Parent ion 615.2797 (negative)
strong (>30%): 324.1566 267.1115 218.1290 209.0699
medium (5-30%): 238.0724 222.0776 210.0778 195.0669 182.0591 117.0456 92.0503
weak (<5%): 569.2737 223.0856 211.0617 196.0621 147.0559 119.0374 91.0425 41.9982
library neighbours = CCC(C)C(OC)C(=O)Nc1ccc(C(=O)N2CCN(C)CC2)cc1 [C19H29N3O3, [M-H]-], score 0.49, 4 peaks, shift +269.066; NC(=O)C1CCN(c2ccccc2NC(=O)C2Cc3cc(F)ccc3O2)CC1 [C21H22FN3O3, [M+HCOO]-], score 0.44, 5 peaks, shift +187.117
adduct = [M+HCOO]-
candidate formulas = C29H34N10O3 (-0.1 ppm), C22H47F4N4O2PS2 (+0.1 ppm), C36H43ClN2S (-3.6 ppm), C21H45ClF2N4O9 (-4.9 ppm); 195 CHNOPSFCl formulas within 5 ppm
formula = C29H34N10O3
groups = amide, tertiary amine, urea, benzene ring, piperazine, morpholine, pyrimidine
smiles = CCn1nnc2c(N3CCOCC3)nc(-c3ccc(NC(=O)Nc4ccc(C(=O)N5CCN(C)CC5)cc4)cc3)nc21
instrument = Orbitrap ID-X, MSn scans merged into one pseudo-MS2
collision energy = stepped or merged NCE 15/20/40/60
